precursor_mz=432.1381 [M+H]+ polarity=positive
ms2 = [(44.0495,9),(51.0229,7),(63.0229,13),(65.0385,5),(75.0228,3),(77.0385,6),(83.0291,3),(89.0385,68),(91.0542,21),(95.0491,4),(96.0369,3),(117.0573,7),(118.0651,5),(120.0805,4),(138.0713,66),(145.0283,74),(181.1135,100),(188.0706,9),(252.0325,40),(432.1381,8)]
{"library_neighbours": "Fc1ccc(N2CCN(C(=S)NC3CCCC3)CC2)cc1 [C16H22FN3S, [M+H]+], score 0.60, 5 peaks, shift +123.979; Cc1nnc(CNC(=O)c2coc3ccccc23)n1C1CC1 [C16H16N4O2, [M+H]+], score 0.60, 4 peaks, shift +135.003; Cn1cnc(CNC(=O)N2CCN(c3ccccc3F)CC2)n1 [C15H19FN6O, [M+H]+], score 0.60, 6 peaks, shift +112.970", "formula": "C21H22FN3O4S", "fragments": "252.0325 C11H10NO4S+; 181.1135 C10H14FN2+; 145.0283 C9H5O2+; 138.0713 C8H9FN+; 89.0385 C7H5+", "groups": "amide; aniline nitrogen; sulfonamide; benzene ring; piperazine; furan; aryl fluoride", "smiles": "O=C(NCCS(=O)(=O)N1CCN(c2ccccc2F)CC1)c1cc2ccccc2o1", "instrument": "Orbitrap ID-X, MSn scans merged into one pseudo-MS2", "collision_energy": "NCE 15/20/40/60 merged"}
